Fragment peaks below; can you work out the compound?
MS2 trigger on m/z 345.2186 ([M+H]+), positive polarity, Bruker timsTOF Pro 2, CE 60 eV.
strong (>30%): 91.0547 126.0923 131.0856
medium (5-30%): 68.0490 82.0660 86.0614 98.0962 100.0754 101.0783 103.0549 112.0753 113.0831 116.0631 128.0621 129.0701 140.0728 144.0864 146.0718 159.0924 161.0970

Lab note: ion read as [M+H]+, so M = 345.2186 - 1.0073 = 344.2113 Da.
27 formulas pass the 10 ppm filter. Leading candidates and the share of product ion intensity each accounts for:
C13H28N8OS +1.9 ppm, 90%
C20H28N2O3 +3.9 ppm, 96%
C15H26F2N6O -6.7 ppm, 90%
C14H29N6O2P +6.9 ppm, 90%
C13H25FN8O2 +8.3 ppm, 92%
Top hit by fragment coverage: C20H28N2O3 [+3.9 ppm, RDBE 8]
Going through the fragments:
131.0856 C10H11+, loss of C10H18N2O3
126.0923 C7H12NO+, loss of C13H17NO2
116.0631 C9H8+, loss of C11H21N2O3
98.0962 C6H12N+, loss of C14H17NO3
91.0547 C7H7+, loss of C13H22N2O3; benzyl/tropylium
86.0614 C4H8NO+, loss of C16H21NO2
82.0660 C5H8N+, loss of C15H21NO3
Putative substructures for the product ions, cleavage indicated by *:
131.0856 *c1ccc2c(c1)CCCC2
86.0614 *N1CCOCC1
The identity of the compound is O=C(COc1ccc2c(c1)CCCC2)N1CCC(N2CCOCC2)C1, formula C20H28N2O3.
